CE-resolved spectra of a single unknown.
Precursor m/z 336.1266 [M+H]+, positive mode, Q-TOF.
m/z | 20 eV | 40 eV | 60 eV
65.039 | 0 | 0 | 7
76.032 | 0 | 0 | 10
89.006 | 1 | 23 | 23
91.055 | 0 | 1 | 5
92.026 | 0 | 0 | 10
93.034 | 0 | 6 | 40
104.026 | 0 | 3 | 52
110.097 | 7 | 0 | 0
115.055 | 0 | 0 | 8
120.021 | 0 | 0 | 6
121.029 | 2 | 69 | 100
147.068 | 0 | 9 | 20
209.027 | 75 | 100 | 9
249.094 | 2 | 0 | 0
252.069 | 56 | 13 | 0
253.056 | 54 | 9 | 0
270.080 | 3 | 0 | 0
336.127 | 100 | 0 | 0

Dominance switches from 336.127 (C17H22NO4S+) to 121.029 (C7H5O2+) across the collision energy range.
Q: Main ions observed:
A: 252.069 C12H14NO3S+, 209.027 C10H9O3S+, 147.068 C9H9NO+, 121.029 C7H5O2+, 104.026 C7H4O+, 93.034 C6H5O+, 89.006 C3H5OS+, 76.032 C6H4+
Q: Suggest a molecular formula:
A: C17H21NO4S
Q: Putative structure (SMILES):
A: O=S(=O)(c1ccc(C(=O)N2CCOCC3(CC3)C2)cc1)C1CC1
